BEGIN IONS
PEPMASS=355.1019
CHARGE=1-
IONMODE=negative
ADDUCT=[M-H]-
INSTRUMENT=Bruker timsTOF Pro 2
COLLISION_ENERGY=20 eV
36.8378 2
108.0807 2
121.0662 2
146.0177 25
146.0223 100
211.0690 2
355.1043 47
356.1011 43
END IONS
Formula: C15H15F3N4O3
Fragments: 146.0223 C6H3F3N-
Smiles: Cc1noc(C2OCCC2CNC(=O)c2ccncc2C(F)(F)F)n1
Name: N-{[(2S,3S)-2-(3-methyl-1,2,4-oxadiazol-5-yl)oxolan-3-yl]methyl}-3-(trifluoromethyl)pyridine-4-carboxamide
